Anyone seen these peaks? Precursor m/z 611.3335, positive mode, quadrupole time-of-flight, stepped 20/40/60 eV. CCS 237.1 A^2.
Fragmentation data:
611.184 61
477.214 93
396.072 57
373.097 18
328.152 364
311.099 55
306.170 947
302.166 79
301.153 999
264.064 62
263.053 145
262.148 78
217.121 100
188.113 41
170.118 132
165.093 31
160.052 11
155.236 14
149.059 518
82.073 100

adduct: [2M+H]+
formula: C17H23NO4
smiles: COCC(=O)NCC1(c2ccc3c(c2)OCCO3)CCCC1
name: N-{[1-(2,3-dihydro-1,4-benzodioxin-6-yl)cyclopentyl]methyl}-2-methoxyacetamide
